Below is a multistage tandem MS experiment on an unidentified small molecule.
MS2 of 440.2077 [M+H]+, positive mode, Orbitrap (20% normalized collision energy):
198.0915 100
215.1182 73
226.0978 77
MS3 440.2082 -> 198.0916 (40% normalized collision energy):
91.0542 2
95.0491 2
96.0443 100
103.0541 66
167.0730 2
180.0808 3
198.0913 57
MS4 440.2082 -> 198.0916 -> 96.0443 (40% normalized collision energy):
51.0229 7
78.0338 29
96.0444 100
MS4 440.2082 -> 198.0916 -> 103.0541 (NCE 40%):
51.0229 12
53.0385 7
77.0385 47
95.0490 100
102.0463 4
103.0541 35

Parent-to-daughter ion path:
C26H26N5O2+ -(C13H14N4O)-> C13H12NO+ -(C8H6)-> C5H6NO+
C26H26N5O2+ -(C13H14N4O)-> C13H12NO+ -(C5H5NO)-> C8H7+
Formula: C26H25N5O2
Smiles: O=C(Nc1cc(C2CC2)nn1-c1ccccc1)NC(Cn1ccccc1=O)c1ccccc1
